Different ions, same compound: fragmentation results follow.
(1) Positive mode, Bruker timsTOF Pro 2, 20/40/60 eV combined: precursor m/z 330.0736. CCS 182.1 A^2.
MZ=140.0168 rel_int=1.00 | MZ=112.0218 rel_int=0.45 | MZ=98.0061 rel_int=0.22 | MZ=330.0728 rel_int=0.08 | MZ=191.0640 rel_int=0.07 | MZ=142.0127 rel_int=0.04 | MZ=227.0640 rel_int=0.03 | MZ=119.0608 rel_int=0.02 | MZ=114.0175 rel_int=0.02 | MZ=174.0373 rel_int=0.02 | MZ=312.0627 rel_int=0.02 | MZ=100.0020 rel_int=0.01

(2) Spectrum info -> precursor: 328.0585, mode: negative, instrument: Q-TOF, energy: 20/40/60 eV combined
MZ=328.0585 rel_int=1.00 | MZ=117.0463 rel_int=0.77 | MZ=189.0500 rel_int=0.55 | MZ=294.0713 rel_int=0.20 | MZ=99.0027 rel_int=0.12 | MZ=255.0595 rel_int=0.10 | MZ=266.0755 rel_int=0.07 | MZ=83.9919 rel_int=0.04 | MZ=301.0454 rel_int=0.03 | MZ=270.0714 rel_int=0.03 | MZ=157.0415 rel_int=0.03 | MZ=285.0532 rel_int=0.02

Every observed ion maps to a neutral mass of 329.0663 from 330.0736 as [M+H]+; 329.0658 from 328.0585 as [M-H]-.
1. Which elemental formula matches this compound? C16H15N3OS2
2. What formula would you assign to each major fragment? from the [M-H]- precursor, 189.0500 C10H9N2S-, 83.9919 C3H2NS-
3. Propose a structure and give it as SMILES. c1cc(NC(=O)CCc2nccs2)ccc1-c1nc(C)cs1
